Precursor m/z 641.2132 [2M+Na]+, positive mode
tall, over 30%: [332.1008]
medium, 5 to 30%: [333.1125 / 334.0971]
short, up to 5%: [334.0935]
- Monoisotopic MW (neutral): 309.1123
- What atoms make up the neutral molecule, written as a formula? C12H18F3N3OS
- Molecular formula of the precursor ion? C24H36F6N6NaO2S2+
- Note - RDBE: 4
- Instrument: Bruker timsTOF Pro 2
- Collision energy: 40 eV
- CCS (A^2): 251.7
